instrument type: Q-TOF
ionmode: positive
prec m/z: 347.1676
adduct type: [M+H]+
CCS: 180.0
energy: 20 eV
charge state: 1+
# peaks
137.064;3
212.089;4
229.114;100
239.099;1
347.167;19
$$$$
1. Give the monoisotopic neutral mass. 346.1594
2. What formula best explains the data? C21H19FN4
3. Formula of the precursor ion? C21H20FN4+
4. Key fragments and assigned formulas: 229.114 C14H14FN2+; 212.089 C14H11FN+; 137.064 C8H8FN+
5. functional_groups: secondary amine; benzene ring; pyridine; imidazole; aryl fluoride
6. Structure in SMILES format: Fc1ccc(C(Cn2cnc3ccccc32)NCc2ccccn2)cc1
